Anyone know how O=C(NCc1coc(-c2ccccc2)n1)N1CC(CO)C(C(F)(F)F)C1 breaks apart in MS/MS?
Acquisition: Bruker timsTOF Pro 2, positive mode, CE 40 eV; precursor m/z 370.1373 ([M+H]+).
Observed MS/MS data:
103.055 100
105.034 12
130.066 52 C9H8N+
152.069 23 C6H9F3N+
158.061 77 C7H9FNO2+
170.080 53 C6H11F3NO+
196.059 28 C7H9F3NO2+
267.096 11
CCS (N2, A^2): 183.8
